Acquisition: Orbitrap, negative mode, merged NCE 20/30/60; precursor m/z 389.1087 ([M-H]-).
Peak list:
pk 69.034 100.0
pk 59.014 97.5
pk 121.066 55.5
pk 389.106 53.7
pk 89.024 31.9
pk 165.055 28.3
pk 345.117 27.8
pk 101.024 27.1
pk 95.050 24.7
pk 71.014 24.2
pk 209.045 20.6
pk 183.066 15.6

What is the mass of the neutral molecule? 390.1162
Best-fit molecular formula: C16H22O11
Determine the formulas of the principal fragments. 165.055 C9H9O3-; 121.066 C8H9O-; 89.024 C3H5O3-; 69.034 C4H5O-; 59.014 C2H3O2-
Diagnostic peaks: 59.014 = acetate or sugar cross-ring ion
Which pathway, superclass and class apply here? Terpenoids / Monoterpenoids
Compound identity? Secologanoside
Output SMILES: C=CC1C(OC2OC(CO)C(O)C(O)C2O)OC=C(C(=O)O)C1CC(=O)O
